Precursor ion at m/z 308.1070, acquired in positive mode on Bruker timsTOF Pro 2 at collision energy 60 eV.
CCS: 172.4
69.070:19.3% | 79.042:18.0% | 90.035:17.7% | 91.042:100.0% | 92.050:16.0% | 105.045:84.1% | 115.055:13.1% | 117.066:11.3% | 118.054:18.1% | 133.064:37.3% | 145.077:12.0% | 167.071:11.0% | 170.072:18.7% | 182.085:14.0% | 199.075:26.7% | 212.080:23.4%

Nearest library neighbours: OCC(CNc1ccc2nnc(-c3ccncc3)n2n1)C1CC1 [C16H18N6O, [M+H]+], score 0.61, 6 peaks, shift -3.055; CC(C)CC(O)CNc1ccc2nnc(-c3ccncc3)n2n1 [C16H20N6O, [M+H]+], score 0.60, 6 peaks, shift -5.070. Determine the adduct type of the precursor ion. [M+H]+. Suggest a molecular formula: C14H17N3O3S. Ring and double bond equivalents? 8. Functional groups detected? aniline nitrogen, sulfonamide, benzene ring. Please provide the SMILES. CC(c1nc(-c2cccc(NS(C)(=O)=O)c2)no1)C1CC1.
